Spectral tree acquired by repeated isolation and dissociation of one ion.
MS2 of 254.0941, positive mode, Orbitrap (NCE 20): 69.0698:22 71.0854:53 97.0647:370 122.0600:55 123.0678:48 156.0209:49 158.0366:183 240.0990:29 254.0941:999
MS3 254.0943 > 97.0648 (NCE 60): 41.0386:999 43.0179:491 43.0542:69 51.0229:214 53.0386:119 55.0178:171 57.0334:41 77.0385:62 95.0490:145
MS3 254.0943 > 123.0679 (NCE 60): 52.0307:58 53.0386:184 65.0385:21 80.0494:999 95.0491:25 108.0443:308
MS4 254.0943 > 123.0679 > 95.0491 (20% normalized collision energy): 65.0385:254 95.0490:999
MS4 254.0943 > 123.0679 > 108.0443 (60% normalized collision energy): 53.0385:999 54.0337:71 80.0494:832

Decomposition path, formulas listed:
C13H17ClNO2+ -(C7H8ClNO)-> C6H9O+
C13H17ClNO2+ -(C6H8ClO)-> C7H9NO+ -(CH2N)-> C6H7O+
C13H17ClNO2+ -(C6H8ClO)-> C7H9NO+ -(CH3)-> C6H6NO+
Ion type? [M+H]+. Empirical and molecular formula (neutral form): C13H16ClNO2. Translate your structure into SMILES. COc1ccc(NC(=O)C2CC2(C)C)cc1Cl.
